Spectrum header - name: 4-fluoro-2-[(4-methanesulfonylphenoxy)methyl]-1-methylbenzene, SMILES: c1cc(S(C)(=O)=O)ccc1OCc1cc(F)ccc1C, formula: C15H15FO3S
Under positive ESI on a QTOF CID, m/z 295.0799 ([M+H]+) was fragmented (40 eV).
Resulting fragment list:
intense [over 30%]:
94.0417 [C6H6O+] / 123.0610 [C8H8F+]
moderate [5 to 30%]:
77.0387 [C6H5+] / 103.0547 [C8H7+] / 173.0275 [C7H9O3S+]
faint [up to 5%]:
78.9849 [CH3O2S+] / 97.0453 [C6H6F+]
